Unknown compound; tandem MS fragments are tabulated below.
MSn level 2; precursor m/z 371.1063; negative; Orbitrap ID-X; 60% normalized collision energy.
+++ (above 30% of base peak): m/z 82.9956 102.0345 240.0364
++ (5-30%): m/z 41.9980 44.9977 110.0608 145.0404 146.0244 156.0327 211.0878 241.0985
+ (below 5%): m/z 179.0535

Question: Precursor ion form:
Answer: [M+HCOO]-
Question: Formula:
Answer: C18H18N2O2S
Question: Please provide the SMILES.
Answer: c1cc(C#N)cc(C(=O)NC(c2cccs2)C2CCOCC2)c1
